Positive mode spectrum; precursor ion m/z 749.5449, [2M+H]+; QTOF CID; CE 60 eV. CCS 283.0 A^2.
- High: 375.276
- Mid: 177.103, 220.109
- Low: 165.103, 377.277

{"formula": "C21H34N4O2", "groups": "urea; pyridine; morpholine", "smiles": "CC1(C)CCC(C)(CNC(=O)NCc2ccc(N3CCOCC3)nc2)CC1"}
